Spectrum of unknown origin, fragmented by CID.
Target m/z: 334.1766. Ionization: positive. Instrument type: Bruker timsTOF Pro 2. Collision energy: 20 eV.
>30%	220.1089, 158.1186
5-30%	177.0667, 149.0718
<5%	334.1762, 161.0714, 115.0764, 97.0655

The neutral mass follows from [M+H]+ as 334.1766 - 1.0073 = 333.1693 Da.
Formula: C17H23N3O4, +1.4 ppm, RDBE 8 (one of 31 candidates at 10 ppm).
Observed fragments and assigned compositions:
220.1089 C11H14N3O2+, loss of C6H10O2
177.0667 C9H9N2O2+, loss of C8H15NO2
158.1186 C8H16NO2+, loss of C9H8N2O2
149.0718 C8H9N2O+, loss of C9H15NO3
115.0764 C6H11O2+, loss of C11H13N3O2
97.0655 C6H9O+, loss of C11H15N3O3
Which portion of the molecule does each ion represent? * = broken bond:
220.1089 *N(C)Cc1nc(-c2ccc(OC)cc2)no1
177.0667 *c1nc(-c2ccc(OC)cc2)no1
158.1186 *CN(C)C1(CO)CCOCC1
115.0764 *C1(CO)CCOCC1
The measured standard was [4-({[3-(4-methoxyphenyl)-1,2,4-oxadiazol-5-yl]methyl}(methyl)amino)oxan-4-yl]methanol (C17H23N3O4), SMILES COc1ccc(-c2noc(CN(C)C3(CO)CCOCC3)n2)cc1.
